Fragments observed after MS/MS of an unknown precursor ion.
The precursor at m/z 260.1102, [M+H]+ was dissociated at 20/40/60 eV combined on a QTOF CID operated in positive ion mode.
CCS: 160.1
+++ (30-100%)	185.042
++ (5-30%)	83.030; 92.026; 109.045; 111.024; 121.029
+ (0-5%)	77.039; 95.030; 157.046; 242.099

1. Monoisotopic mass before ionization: 259.1020
2. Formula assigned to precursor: C12H16F2NO3+
3. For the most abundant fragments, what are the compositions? 185.042 C9H7F2O2+; 157.046 C8H7F2O+; 109.045 C7H6F+
4. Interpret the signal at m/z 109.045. C7H6F+
5. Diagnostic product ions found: 77.039 = phenyl
6. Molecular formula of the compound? C12H15F2NO3
7. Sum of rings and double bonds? 5
8. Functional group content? amide, alcohol, benzene ring
9. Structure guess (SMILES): CC(O)CNC(=O)c1ccc(OCC(F)F)cc1
